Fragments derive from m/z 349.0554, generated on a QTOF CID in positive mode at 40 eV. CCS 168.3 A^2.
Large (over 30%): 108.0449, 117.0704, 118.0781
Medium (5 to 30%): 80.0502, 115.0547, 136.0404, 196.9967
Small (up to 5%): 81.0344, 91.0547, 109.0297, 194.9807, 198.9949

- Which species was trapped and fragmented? [M+H]+
- What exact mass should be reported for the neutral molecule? 348.0473
- Precursor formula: C16H18BrN2O2+
- What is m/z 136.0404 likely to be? C7H6NO2+
- Loss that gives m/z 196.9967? C7H8N2O2
- From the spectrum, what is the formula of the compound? C16H17BrN2O2
- Does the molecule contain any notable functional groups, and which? amide, benzene ring, aryl bromide
- Elucidated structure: Cc1c(Br)cccc1CCNC(=O)c1ocnc1C1CC1
